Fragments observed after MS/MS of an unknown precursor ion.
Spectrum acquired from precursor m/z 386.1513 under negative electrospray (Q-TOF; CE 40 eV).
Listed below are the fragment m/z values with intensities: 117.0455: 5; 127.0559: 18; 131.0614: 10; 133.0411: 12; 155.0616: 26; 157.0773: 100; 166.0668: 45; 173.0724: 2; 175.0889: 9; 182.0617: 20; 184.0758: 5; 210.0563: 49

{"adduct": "[M-H]-", "formula": "C23H21N3O3", "smiles": "O=C(CNC(=O)c1ccc2ccccc2c1)Nc1ccccc1N1CCCC1=O"}
